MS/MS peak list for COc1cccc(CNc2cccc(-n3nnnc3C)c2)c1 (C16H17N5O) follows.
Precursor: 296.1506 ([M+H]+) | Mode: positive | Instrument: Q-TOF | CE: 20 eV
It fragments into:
strong (>30%): 121.065
medium (5-30%): 160.087 147.080 91.055
weak (<5%): 296.152 253.133
Collision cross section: 172.0
